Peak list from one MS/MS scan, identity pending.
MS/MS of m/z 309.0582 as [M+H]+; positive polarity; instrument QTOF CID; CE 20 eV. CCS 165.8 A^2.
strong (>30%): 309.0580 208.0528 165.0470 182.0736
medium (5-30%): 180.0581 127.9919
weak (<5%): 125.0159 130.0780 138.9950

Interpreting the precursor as [M+H]+ gives M = 309.0582 - 1.0073, i.e. 308.0509 Da.
Mass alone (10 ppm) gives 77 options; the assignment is C13H13ClN4OS, error +3.5 ppm, RDBE 9.
MS2 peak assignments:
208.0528 C11H11ClNO+, loss of C2H3N3S
182.0736 C10H13ClN+, loss of C3HN3OS
180.0581 C10H11ClN+, loss of C3H3N3OS
165.0470 C10H10Cl+, loss of C3H4N4OS
127.9919 C3H2N3OS+, loss of C10H12ClN
125.0159 C7H6Cl+, loss of C6H8N4OS; chlorobenzyl
Proposed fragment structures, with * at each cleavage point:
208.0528 *C(=O)N1CCCC1c1ccccc1Cl
182.0736 *N1CCCC1c1ccccc1Cl
180.0581 *N1CCCC1c1ccccc1Cl
165.0470 *CCCC(*)c1ccccc1Cl
Our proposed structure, O=C(Nc1cnns1)N1CCCC1c1ccccc1Cl, matches the formula C13H13ClN4OS.
